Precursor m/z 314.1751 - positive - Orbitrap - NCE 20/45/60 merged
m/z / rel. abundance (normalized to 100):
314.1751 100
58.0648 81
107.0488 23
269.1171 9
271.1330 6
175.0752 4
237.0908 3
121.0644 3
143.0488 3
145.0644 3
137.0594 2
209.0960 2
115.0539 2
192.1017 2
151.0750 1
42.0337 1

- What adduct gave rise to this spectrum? [M]+
- What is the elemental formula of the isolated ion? C19H24NO3+
- Fragment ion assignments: 271.1330 C17H19O3+, 269.1171 C17H17O3+, 175.0752 C11H11O2+, 107.0488 C7H7O+, 58.0648 C3H8N+
- Which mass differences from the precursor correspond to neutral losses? C2H7N (dimethylamine or ethylamine) to 269.1171
- Which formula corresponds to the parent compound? C19H24NO3+
- What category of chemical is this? Isoquinolines and derivatives
- Structural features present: phenol; methoxy; quaternary ammonium; benzene ring
- In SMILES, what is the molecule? COc1cc2c(cc1O)C(Cc1ccc(O)cc1)[N+](C)(C)CC2
- Name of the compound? Magnocurarine
- Organism(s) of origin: Lindera megaphylla, Lindera angustifolia
